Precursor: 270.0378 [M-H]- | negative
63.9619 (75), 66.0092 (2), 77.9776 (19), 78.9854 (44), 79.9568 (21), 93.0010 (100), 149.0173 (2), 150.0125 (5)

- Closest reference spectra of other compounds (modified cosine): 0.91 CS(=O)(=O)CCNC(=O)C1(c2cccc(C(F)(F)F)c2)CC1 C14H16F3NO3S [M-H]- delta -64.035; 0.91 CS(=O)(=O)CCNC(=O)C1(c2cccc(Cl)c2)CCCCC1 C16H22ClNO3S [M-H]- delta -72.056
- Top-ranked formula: C10H13N3O2S2
- What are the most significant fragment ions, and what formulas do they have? 150.0125 C6H4N3S-, 93.0010 C2H5O2S-, 78.9854 CH3O2S-, 77.9776 CH2O2S-, 63.9619 O2S-
- What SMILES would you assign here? CC(CS(C)(=O)=O)Nc1ncnc2ccsc12
- MS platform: Orbitrap ID-X
- Collision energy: NCE 60%
